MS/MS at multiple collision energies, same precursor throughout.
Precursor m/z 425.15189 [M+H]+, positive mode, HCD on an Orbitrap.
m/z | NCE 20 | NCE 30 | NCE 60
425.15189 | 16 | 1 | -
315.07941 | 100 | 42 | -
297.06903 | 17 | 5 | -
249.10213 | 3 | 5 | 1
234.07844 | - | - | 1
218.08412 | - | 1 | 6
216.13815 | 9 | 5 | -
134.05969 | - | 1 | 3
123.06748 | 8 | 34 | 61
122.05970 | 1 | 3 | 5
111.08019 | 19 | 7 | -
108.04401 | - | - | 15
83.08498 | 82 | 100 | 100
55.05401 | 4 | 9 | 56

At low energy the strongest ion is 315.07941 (C16H15N2O3S+), but at high energy 83.08498 (C6H11+) outgrows it.
FRAGMENTS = 315.07941 C16H15N2O3S+, 297.06903 C16H13N2O2S+, 123.06748 C7H9NO+, 111.08019 C7H11O+, 83.08498 C6H11+, 55.05401 C4H7+
FORMULA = C23H24N2O4S
SMILES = COc1ccc(N(C(=O)C2CCCCC2)S(=O)(=O)c2cccc3cccnc23)cc1
